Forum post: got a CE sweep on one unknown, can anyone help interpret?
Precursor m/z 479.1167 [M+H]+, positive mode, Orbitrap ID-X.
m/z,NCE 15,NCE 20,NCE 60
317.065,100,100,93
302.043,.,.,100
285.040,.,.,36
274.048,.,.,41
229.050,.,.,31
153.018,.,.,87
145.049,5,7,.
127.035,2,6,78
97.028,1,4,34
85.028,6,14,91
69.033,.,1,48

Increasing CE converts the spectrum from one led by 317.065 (C16H13O7+) to one led by 302.043 (C15H10O7+).
FRAGMENTS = 317.065 C16H13O7+; 302.043 C15H10O7+; 285.040 C15H9O6+; 274.048 C14H10O6+; 153.018 C7H5O4+; 97.028 C5H5O2+; 85.028 C4H5O2+; 69.033 C4H5O+
FORMULA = C22H22O12
CLASS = Flavonoid glycosides
SMILES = COc1cc(-c2oc3cc(O)cc(O)c3c(=O)c2OC2OC(CO)C(O)C(O)C2O)ccc1O
NAME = isorhamnetin-3-O-glucoside
REPORTED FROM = Ginkgo biloba, Brassica rapa, Anthyllis onobrychoides and others
